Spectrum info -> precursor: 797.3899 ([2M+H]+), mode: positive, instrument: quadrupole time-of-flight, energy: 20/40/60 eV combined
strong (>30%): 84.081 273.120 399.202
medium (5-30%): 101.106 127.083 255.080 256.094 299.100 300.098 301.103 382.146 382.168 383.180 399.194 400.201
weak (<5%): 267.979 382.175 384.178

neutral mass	398.1930
precursor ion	C38H51F6N8O4+
fragments	299.100 C14H14F3N2O2+, 101.106 C5H13N2+, 84.081 C5H10N+
diagnostic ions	84.081 = tetrahydropyridinium (piperidine type)
formula	C19H25F3N4O2
rdbe	8
groups	amide; primary amine; urea; benzene ring; piperidine; trifluoromethyl
smiles	NC(CNC(=O)NC1CCN(C(=O)c2ccccc2C(F)(F)F)CC1)C1CC1
